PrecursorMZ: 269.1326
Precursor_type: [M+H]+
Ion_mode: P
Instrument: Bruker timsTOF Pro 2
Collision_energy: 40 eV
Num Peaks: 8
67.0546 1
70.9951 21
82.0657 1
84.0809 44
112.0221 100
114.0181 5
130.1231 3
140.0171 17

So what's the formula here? C13H20N2O2S. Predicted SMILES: CCOC1CCN(C(=O)Cc2csc(C)n2)CC1.
